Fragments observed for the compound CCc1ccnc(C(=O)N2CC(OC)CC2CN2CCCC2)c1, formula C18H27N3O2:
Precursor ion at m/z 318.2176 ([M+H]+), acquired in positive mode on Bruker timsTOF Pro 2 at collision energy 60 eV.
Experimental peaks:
| m/z | rel. int. | ion |
|---|---|---|
| 77.040 | 153 | C6H5+ |
| 79.056 | 167 | C6H7+ |
| 106.066 | 999 | C7H8N+ |
| 120.082 | 69 | C8H10N+ |
| 124.077 | 31 | C7H10NO+ |
| 160.064 | 23 | C9H8N2O+ |
| 175.088 | 126 | C10H11N2O+ |
| 247.145 | 26 | C14H19N2O2+ |
